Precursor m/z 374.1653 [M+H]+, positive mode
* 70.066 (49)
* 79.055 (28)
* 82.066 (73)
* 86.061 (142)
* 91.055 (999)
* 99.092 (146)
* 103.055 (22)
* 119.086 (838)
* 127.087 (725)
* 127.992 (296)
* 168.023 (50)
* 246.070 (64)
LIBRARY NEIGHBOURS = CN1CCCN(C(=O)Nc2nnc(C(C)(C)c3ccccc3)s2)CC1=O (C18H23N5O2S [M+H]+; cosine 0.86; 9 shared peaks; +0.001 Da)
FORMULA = C18H23N5O2S
SMILES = c1cccc(C(C)(C)c2nnc(NC(=O)N3CCN(C)C(=O)C3C)s2)c1
INSTRUMENT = Bruker timsTOF Pro 2
COLLISION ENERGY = 60 eV
CCS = 196.4
